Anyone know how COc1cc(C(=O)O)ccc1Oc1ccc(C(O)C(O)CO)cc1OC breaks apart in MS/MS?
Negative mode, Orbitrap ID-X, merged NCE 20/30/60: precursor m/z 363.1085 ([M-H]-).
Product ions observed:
# ProductMz rel_int Annotation
121.0294 21.3 C7H5O2-
149.0244 44.0 C8H5O3-
150.0322 79.6 C8H6O3-
152.0115 32.3 C7H4O4-
165.0555 100.0 C9H9O3-
167.0348 83.2 C8H7O4-
195.0657 65.8 C10H11O4-
315.0854 43.1
